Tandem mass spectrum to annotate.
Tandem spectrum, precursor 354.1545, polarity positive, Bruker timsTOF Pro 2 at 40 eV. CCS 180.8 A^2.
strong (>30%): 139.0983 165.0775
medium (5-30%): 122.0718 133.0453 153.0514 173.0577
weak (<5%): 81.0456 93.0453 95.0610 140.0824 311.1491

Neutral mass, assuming [M+H]+: 354.1545 - 1.0073 = 353.1472 Da.
Formula: C16H18F3N5O, +2.5 ppm, RDBE 9 (one of 53 candidates at 10 ppm).
So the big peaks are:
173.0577 C9H8F3+, loss of C7H11N5O
165.0775 C7H9N4O+, loss of C9H10F3N
153.0514 C9H7F2+, loss of C7H12FN5O
139.0983 C6H11N4+, loss of C10H8F3NO
122.0718 C6H8N3+, loss of C10H11F3N2O
Substructures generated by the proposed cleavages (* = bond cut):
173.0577 *Cc1ccccc1CC(F)(F)F
165.0775 *C(=O)Nc1nccc(N(C)C)n1
139.0983 *Nc1nccc(N(C)C)n1
122.0718 *c1nccc(N(C)C)n1
On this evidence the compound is 3-[4-(dimethylamino)pyrimidin-2-yl]-1-{[2-(2,2,2-trifluoroethyl)phenyl]methyl}urea (C16H18F3N5O), SMILES CN(C)c1ccnc(NC(=O)NCc2ccccc2CC(F)(F)F)n1.
